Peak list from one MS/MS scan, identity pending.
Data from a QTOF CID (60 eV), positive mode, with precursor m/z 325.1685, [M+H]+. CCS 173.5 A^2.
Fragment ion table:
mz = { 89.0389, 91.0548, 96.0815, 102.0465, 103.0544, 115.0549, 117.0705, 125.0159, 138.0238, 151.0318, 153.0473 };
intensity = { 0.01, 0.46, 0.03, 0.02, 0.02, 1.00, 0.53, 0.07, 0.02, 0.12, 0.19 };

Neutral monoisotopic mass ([M+H]+): 325.1685 - 1.0073 = 324.1612 Da
Taking C17H25ClN2O2 from the 32 candidates at 10 ppm (+2.4 ppm error, RDBE 6).
Subformula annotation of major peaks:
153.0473 C9H10Cl+, loss of C8H16N2O2
151.0318 C9H8Cl+, loss of C8H18N2O2
117.0705 C9H9+, loss of C8H17ClN2O2
115.0549 C9H7+, loss of C8H19ClN2O2
91.0548 C7H7+, loss of C10H19ClN2O2; benzyl/tropylium
Annotation: CCc1cccc(Cl)c1CN1CCCC(O)(CC(=O)NC)C1, C17H25ClN2O2
